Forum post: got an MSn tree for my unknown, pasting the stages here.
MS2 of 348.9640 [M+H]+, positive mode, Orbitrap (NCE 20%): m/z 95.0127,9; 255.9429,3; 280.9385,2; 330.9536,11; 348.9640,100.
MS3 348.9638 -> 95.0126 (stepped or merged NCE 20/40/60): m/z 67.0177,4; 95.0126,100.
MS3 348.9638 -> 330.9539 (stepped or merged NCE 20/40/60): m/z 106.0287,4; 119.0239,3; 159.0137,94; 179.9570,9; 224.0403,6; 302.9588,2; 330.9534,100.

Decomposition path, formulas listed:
C14H10BrN2O2S+ -(C9H7BrN2S)-> C5H3O2+
C14H10BrN2O2S+ -(H2O)-> C14H8BrN2OS+
Question: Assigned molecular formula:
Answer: C14H9BrN2O2S
Question: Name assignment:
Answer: N-[4-(4-bromophenyl)-1,3-thiazol-2-yl]-2-furamide
Question: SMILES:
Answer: c1(NC(=O)c2ccco2)nc(-c2ccc(Br)cc2)cs1
